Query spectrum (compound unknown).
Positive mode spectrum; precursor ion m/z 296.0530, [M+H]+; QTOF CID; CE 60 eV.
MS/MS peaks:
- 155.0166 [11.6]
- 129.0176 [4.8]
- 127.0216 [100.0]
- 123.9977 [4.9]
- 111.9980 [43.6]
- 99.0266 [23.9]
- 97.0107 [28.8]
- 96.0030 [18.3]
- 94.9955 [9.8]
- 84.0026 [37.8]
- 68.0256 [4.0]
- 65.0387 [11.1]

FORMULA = C12H13N3O2S2
GROUPS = ester, methoxy, thioether, thiophene
SMILES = COC(=O)c1ccc(CSc2nnc(C3CC3)[nH]2)s1
